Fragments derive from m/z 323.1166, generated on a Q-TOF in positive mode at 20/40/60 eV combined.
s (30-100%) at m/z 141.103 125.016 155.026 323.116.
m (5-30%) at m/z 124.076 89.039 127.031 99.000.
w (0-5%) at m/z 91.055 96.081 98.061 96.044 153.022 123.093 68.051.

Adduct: [M+H]+
Neutral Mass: 322.1084
Fragments: 155.026 C8H8ClO+, 141.103 C7H13N2O+, 125.016 C7H6Cl+, 124.076 C7H10NO+, 89.039 C7H5+
Formula: C16H19ClN2O3
Rdbe: 8
Smiles: COc1ccc(Cl)cc1CC(=O)N1CCCC2C(=O)NCC21
